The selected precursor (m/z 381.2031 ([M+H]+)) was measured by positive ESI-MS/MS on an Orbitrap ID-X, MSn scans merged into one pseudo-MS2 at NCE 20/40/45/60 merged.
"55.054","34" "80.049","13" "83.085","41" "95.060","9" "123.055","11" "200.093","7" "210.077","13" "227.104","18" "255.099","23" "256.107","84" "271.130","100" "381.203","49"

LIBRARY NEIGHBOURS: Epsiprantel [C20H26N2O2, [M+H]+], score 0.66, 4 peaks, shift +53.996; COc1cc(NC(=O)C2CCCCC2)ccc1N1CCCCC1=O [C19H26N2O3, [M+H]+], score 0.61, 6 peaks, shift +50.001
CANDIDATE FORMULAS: C20H24N6O2 (-0.7 ppm), C22H27F3O2 (-1.3 ppm), C15H24F4N6O (+2.8 ppm); 33 CHNOPSFCl formulas within 5 ppm
FORMULA: C20H24N6O2
SMILES: COc1ccc(Nc2ncnc3c2cnn3C)cc1NC(=O)C1CCCCC1
